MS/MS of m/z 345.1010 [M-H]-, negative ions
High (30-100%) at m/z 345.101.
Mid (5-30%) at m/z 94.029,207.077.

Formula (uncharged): C18H19ClN2O3. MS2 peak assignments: 207.077 C10H11N2O3-; 94.029 C5H4NO-. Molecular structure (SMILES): O=C(NCCc1ccc(Cl)cc1)c1ccnc(OC2CCOC2)c1. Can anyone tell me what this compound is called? N-[2-(4-chlorophenyl)ethyl]-2-(oxolan-3-yloxy)pyridine-4-carboxamide. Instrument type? Orbitrap ID-X. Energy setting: 20% (normalized).
